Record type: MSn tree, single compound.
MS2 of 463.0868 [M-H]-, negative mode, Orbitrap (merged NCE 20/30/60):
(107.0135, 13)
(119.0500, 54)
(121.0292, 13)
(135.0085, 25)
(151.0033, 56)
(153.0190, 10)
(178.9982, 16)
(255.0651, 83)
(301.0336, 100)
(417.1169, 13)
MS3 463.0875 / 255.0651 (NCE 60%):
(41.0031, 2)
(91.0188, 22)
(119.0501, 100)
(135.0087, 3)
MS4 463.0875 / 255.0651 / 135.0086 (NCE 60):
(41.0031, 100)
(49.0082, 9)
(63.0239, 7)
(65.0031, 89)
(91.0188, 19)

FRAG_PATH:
C21H19O12-, minus C6H8O8 gives C15H11O4-, minus C8H8O gives C7H3O3-
Give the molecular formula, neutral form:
C21H20O12
What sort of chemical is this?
Phenylpropanoids and polyketides > Flavonoids > Flavonoid glycosides
Q: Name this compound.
Spiraeoside
Identify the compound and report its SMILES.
O=c1c(O)c(-c2ccc(OC3OC(CO)C(O)C(O)C3O)c(O)c2)oc2cc(O)cc(O)c12
Anyone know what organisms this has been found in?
Allium cepa, Filipendula ulmaria, Pseudognaphalium affine, Filipendula vulgaris and others
